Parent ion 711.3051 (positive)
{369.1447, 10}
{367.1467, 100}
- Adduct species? [2M+Na]+
- Give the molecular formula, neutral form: C16H25FN2O3S
- Precursor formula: C32H50F2N4NaO6S2+
- Instrument: Bruker timsTOF Pro 2
- Collision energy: 60 eV
- Collision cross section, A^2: 255.2
